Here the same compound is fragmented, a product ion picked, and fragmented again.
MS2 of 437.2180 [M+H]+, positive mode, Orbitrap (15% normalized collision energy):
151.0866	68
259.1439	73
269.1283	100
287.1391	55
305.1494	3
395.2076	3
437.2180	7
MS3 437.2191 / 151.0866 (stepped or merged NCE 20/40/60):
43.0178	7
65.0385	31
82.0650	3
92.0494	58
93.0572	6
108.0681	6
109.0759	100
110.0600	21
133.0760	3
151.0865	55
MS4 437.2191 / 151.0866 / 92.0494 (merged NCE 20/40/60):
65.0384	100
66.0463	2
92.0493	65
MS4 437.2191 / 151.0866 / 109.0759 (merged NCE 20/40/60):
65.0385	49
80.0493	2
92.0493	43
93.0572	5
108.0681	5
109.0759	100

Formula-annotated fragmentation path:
C24H29N4O4+, minus C16H18N2O3 gives C8H11N2O+, minus C2H5NO gives C6H6N+
C24H29N4O4+, minus C16H18N2O3 gives C8H11N2O+, minus C2H2O gives C6H9N2+
Q: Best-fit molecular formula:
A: C24H28N4O4
Q: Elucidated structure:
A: CC(=O)Nc1cccc(NC(=O)C2CCC(C(=O)Nc3cccc(NC(C)=O)c3)CC2)c1
